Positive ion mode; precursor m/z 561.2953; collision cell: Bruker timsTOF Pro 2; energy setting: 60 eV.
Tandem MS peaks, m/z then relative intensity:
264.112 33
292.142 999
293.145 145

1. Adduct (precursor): [2M+Na]+
2. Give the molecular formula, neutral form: C16H19N3O
3. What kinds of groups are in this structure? amide; benzene ring; pyrrolidine; imidazole
4. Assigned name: 4-{7-methyl-6-azaspiro[3.4]octane-6-carbonyl}-1H-1,3-benzodiazole
5. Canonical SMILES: CC1CC2(CCC2)CN1C(=O)c1cccc2[nH]cnc12
